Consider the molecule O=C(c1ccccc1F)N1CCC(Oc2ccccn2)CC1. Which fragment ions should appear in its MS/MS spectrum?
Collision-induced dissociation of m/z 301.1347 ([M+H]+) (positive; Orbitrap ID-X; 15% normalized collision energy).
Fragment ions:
│ mass/charge │ height [%] │
│ 96.0443 │ 8 │
│ 123.0242 │ 13 │
│ 206.0977 │ 100 │
│ 301.1350 │ 10 │
